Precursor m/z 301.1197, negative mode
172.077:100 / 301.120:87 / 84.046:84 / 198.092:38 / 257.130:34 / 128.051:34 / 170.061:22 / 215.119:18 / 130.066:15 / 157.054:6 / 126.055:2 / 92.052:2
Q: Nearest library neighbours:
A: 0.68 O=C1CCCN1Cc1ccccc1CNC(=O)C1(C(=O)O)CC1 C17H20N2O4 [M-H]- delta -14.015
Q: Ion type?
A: [M-H]-
Q: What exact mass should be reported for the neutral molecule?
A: 302.1267
Q: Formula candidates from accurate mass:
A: C8H20ClFN6O3 (+0.1 ppm), C16H18N2O4 (+1.1 ppm), C9H15F5N6 (-2.8 ppm), C16H18F4O (-7.9 ppm), C11H24FO6P (-8.2 ppm); 41 CHNOPSFCl formulas within 10 ppm
Q: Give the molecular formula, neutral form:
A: C16H18N2O4
Q: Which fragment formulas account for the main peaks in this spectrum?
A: 257.130 C15H17N2O2-, 198.092 C13H12NO-, 172.077 C11H10NO-, 128.051 C9H6N-, 84.046 C4H6NO-
Q: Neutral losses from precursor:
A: CO2 (carbon dioxide) to 257.130
Q: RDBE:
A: 9
Q: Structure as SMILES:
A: CC(=O)N1CCC(NC(=O)C2(C(=O)O)CC2)c2ccccc21
Q: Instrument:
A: Bruker timsTOF Pro 2
Q: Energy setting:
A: 20/40/60 eV combined
Q: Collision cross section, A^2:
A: 176.9
